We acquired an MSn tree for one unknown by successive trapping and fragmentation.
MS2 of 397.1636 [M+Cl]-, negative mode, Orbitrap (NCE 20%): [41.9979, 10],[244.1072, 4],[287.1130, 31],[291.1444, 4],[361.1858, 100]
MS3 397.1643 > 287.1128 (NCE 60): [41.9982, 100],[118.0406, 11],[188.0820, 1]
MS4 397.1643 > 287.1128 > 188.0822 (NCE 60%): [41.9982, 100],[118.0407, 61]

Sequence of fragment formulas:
C18H26ClN4O4- -(C4H11ClO)-> C14H15N4O3- -(C4H5NO2)-> C10H10N3O-
Which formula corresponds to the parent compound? C18H26N4O4
Candidate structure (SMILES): CC(C)C(=O)Nc1ncccc1C(=O)NC1CN(C(=O)OC(C)(C)C)C1
